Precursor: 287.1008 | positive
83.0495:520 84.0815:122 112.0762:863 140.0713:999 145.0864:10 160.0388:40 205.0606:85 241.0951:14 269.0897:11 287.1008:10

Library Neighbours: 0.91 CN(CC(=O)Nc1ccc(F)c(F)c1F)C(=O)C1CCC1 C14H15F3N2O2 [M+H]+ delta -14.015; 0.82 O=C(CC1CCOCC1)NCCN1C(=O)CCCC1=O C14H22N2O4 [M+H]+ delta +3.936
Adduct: [M+H]+
Candidate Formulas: C14H17F2O2P (+0.4 ppm), C13H13F3N2O2 (+2.1 ppm), C9H15N6O3P (-2.8 ppm); 37 CHNOPSFCl formulas within 10 ppm
Formula: C13H13F3N2O2
Rdbe: 7
Smiles: O=C(CNC(=O)C1CCC1)Nc1ccc(F)c(F)c1F
Instrument: Bruker timsTOF Pro 2
Collision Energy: 20/40/60 eV combined
Ccs: 226.8
